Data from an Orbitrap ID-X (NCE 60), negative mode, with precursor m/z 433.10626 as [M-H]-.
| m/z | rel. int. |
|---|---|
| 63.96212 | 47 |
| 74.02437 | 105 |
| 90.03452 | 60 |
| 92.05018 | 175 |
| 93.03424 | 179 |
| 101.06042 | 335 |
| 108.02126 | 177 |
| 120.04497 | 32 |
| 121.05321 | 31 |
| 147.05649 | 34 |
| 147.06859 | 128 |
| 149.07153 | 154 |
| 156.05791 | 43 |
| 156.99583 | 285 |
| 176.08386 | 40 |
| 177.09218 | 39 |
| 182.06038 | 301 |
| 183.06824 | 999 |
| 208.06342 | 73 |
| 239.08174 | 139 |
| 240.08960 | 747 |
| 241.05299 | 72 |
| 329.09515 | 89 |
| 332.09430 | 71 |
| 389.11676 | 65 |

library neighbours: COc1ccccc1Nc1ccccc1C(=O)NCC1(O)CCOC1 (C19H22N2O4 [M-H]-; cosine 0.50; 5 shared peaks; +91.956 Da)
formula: C20H22N2O7S
smiles: CC(C)(C)C(=O)Oc1ccc(S(=O)(=O)Nc2ccccc2C(=O)NCC(=O)O)cc1
name: Sivelestat
